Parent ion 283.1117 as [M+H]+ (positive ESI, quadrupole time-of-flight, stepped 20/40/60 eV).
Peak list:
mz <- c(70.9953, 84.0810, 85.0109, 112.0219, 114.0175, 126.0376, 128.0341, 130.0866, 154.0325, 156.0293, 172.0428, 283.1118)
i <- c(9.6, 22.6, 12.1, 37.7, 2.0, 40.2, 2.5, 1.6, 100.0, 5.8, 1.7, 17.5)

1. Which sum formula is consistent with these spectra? C13H18N2O3S
2. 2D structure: OC(=O)C1(C)CCCN1C(=O)CCc1csc(C)n1
